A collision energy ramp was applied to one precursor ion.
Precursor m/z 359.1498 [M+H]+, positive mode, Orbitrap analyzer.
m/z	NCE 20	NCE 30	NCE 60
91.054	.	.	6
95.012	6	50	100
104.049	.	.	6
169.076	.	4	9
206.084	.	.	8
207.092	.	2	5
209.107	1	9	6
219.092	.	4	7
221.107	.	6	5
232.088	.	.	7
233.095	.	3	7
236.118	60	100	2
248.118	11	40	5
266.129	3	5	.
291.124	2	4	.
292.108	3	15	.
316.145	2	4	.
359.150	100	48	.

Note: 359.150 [C21H19N4O2+] is the top peak at low CE, replaced by 95.012 [C5H3O2+] once the energy is high.
formula: C21H18N4O2
smiles: Cc1ccccc1-n1nc2c(c1-n1cccc1)CN(C(=O)c1ccco1)C2
